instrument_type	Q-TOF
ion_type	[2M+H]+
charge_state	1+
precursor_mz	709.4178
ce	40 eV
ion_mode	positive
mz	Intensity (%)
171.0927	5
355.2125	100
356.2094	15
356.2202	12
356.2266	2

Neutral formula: C20H26N4O2
Fragment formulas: 355.2125 C20H27N4O2+, 171.0927 C11H11N2+
Ring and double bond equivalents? 10
SMILES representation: CC(NC(=O)CNC(=O)C1CCCCC1)c1ccc(-n2ccnc2)cc1
